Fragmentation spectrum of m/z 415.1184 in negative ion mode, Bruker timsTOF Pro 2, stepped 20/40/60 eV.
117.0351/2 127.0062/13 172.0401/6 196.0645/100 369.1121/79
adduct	[M+HCOO]-
neutral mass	370.1197
formula	C19H19ClN4O2
fragments	369.1121 C19H18ClN4O2-, 196.0645 C9H11ClN3-, 172.0401 C10H6NO2-, 127.0062 C5H4ClN2-
rdbe	12
name	N-[(1-benzofuran-2-yl)methyl]-4-(5-chloropyridin-2-yl)piperazine-1-carboxamide
smiles	O=C(NCc1cc2ccccc2o1)N1CCN(c2ccc(Cl)cn2)CC1
